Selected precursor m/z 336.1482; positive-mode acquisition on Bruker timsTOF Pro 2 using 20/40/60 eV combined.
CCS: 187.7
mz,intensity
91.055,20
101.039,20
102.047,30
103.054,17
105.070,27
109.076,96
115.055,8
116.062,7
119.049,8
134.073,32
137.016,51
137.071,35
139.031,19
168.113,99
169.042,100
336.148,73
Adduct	[M+H]+
Formula	C17H22ClN3O2
Smiles	COCC(c1ccc(Cl)cc1)N(C)C(=O)Cc1c(C)n[nH]c1C
